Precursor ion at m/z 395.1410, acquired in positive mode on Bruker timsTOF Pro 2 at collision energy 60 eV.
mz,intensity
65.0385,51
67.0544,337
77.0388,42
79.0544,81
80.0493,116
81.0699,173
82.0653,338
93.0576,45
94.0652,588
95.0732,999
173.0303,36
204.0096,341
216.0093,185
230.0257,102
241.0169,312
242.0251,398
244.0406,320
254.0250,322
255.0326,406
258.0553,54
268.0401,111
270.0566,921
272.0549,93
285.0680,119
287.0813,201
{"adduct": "[M+H]+", "formula": "C20H21F3N2OS", "smiles": "FC(F)(F)c1ccc2sc(C3CCN(C(=O)CC4C=CCC4)CC3)nc2c1"}
